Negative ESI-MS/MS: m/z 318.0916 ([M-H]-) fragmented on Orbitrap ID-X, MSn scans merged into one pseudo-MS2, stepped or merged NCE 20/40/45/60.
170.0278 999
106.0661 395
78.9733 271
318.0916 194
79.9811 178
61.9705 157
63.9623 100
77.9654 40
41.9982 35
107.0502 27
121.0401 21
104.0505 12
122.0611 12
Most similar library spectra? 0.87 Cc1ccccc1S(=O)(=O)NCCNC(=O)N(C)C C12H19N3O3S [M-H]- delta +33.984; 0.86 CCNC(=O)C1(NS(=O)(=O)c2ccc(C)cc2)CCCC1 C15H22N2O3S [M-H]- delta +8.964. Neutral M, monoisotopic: 319.0991. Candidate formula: C15H17N3O3S. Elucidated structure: Cc1ccc(S(=O)(=O)NCCNC(=O)c2ccccn2)cc1.
